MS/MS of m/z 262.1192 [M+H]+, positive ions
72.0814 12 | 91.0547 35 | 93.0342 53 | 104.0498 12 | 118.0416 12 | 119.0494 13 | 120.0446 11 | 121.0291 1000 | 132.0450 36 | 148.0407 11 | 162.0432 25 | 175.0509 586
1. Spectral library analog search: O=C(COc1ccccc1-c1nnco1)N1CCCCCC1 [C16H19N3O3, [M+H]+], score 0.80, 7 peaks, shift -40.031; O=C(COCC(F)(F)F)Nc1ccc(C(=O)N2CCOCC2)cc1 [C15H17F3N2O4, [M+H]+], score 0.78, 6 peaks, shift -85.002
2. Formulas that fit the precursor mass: C10H16FN3O4 (-2.1 ppm), C13H15N3O3 (+2.2 ppm), C9H19F3NO2P (+5.3 ppm), C13H15F4N (-8.2 ppm); 15 CHNOPSFCl formulas within 10 ppm
3. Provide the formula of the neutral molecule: C13H15N3O3
4. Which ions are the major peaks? 175.0509 C9H7N2O2+; 132.0450 C8H6NO+; 93.0342 C6H5O+; 91.0547 C7H7+
5. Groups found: amide, benzene ring
6. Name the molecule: 2-[2-(1,3,4-oxadiazol-2-yl)phenoxy]-N-propylacetamide
7. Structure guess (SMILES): CCCNC(=O)COc1ccccc1-c1nnco1
8. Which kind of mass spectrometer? Bruker timsTOF Pro 2
9. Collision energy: 40 eV
10. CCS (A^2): 156.3
